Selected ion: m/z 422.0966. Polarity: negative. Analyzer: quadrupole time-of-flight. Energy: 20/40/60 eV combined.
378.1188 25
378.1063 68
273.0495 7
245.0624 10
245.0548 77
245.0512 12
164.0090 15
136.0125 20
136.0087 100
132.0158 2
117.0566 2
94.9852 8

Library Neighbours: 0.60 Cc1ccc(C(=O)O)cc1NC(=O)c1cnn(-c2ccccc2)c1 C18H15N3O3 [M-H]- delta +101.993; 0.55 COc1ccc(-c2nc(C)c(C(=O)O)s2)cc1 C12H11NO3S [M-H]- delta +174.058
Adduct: [M-H]-
Candidate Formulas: C15H26N3O5PS2 (-3.0 ppm), C22H18FN3O3S (-3.3 ppm), C21H17N3O7 (-6.6 ppm), C14H22F4NO7P (-7.4 ppm); 225 CHNOPSFCl formulas within 10 ppm
Formula: C22H18FN3O3S
Groups: carboxylic acid, amide, benzene ring, thiophene, pyrazole, aryl fluoride
Smiles: Cc1nn(Cc2ccc(F)cc2)c2sc(C(=O)NC(C(=O)O)c3ccccc3)cc12
